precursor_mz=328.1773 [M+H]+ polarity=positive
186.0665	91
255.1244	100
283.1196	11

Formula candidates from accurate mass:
C12H24F3N5S (-1.3 ppm), C17H21N5O2 (+1.5 ppm), C14H25ClF3N3 (+3.4 ppm), C9H25N7O4S (+3.5 ppm), C13H29NO6S (-4.7 ppm); 14 CHNOPSFCl formulas within 5 ppm
What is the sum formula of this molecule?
C17H21N5O2
Fragmentation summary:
283.1196 C15H15N4O2+; 255.1244 C14H15N4O+; 186.0665 C10H8N3O+
List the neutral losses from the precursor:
C2H7N (dimethylamine or ethylamine) to 283.1196
Candidate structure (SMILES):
c1(C(=O)N2CCCC2C(=O)N(C)C)ccc(Cn2cncn2)cc1
Instrument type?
Orbitrap ID-X
Collision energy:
NCE 20%
